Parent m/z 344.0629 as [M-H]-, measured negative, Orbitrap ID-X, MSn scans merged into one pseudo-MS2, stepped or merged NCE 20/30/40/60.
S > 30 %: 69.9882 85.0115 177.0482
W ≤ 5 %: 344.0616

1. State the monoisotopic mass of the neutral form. 345.0703
2. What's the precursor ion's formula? C17H15ClN3OS-
3. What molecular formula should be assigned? C17H16ClN3OS
4. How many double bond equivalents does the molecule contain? 11
5. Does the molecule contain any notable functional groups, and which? amide, benzene ring, thiazole, aryl chloride
6. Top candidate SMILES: CCc1nc(-n2cccc2)sc1C(=O)NCc1ccccc1Cl
